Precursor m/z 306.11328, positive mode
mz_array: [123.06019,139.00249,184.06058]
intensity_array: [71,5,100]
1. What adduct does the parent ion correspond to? [M+H]+
2. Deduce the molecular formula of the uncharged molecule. C16H16FNO4
3. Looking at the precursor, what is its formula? C16H17FNO4+
4. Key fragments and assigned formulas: 184.06058 C8H10NO4+, 139.00249 C6H3O4+, 123.06019 C8H8F+
5. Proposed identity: 5-{ethyl[1-(4-fluorophenyl)ethyl]carbamoyl}furan-3-carboxylic acid
6. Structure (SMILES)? CCN(C(=O)c1cc(C(=O)O)co1)C(C)c1ccc(F)cc1
7. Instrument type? Orbitrap ID-X
8. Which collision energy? NCE 20%
